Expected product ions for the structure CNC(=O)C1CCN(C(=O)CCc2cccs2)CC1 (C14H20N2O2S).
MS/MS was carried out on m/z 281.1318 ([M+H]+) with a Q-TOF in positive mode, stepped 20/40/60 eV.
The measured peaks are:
STRONG, over 30%: 84.0810 97.0112 112.0765 143.1188 281.1323
MEDIUM, 5 to 30%: 94.0658
WEAK, up to 5%: 82.0652 109.0401 111.0268 222.0955 250.0900
